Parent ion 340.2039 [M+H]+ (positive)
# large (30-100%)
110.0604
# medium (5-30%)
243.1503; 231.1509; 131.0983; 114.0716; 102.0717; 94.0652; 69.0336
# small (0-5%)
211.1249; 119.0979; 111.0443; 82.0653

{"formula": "C17H26FN3O3", "fragments": "131.0983 C6H12FN2+; 110.0604 C6H8NO+; 102.0717 C5H9FN+", "smiles": "Cc1nc(CN2CC(F)CC2CNC(=O)C2CCOC2C)oc1C", "instrument": "Bruker timsTOF Pro 2", "collision_energy": "40 eV", "ccs": "174.8"}
